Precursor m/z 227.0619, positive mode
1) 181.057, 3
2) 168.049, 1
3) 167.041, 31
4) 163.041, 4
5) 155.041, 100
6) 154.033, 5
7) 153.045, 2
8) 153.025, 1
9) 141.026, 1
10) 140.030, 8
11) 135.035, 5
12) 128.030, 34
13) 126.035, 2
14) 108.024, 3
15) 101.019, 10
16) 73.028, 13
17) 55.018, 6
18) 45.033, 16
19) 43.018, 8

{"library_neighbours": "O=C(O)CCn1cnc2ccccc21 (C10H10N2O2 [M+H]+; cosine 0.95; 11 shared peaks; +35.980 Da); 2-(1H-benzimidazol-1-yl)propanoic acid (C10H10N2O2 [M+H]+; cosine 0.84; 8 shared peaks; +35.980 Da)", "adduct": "[M+H]+", "formula": "C10H8F2N2O2", "neutral_losses": "C2H4O2 (acetic acid) to 167.041", "smiles": "O=C(O)CCn1cnc2cc(F)c(F)cc21", "instrument": "Orbitrap ID-X", "collision_energy": "NCE 60%"}
